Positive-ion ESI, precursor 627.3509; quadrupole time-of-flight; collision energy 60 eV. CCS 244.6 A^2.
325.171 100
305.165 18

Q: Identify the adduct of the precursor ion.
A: [2M+Na]+
Q: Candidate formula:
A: C15H24F2N2O2
